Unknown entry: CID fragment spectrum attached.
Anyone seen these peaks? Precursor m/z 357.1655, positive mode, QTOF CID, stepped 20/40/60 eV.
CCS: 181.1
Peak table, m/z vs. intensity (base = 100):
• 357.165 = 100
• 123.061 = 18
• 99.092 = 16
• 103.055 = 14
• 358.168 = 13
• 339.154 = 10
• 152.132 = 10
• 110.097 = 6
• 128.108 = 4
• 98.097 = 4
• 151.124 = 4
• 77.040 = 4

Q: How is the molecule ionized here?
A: [M+H]+
Q: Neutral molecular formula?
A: C17H25FN2O3S
Q: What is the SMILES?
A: O=S(=O)(CCc1ccc(F)cc1)N1CCN(C2CCCC2O)CC1
